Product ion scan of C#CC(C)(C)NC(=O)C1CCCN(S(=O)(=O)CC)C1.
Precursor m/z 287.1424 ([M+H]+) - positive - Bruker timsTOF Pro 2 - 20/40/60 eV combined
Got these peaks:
tall	84.0820 [C5H10N+] 176.0750 [C7H14NO2S+] 204.0694 [C8H14NO3S+]
medium	122.0279 [C3H8NO2S+] 221.0962 [C8H17N2O3S+] 287.1435 [C13H23N2O3S+]
short	82.0662 [C5H8N+] 112.1130 [C7H14N+] 203.0854 [C8H15N2O2S+] 222.0934
CCS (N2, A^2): 159.1
